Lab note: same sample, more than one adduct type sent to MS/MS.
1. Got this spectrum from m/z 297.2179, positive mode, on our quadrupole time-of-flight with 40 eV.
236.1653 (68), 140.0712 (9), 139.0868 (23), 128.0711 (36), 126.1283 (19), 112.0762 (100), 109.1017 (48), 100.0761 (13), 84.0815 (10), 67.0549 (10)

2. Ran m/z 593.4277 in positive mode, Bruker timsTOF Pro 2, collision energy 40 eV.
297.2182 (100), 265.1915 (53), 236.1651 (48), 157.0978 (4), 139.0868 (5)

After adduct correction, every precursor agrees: 296.2106 from 297.2179 as [M+H]+, 296.2102 from 593.4277 as [2M+H]+.
Formula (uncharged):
C16H28N2O3
What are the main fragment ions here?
from the [2M+H]+ precursor, 297.2182 C16H29N2O3+, 265.1915 C15H25N2O2+, 236.1651 C14H22NO2+, 157.0978 C7H13N2O2+, 139.0868 C7H11N2O+
What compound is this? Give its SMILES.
COCCC1(CNC(=O)C2(C)CCC(=O)NC2)CCCC1
Which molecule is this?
N-{[1-(2-methoxyethyl)cyclopentyl]methyl}-3-methyl-6-oxopiperidine-3-carboxamide
